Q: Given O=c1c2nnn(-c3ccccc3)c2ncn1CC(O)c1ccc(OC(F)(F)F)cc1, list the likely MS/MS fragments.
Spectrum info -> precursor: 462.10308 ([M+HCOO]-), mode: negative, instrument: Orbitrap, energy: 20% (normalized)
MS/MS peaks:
416.09775 20 C19H13F3N5O3-
386.08688 41
358.08066 37
226.07294 23 C11H8N5O-
212.05718 100 C10H6N5O-
196.05115 2
183.04314 2
44.99774 12
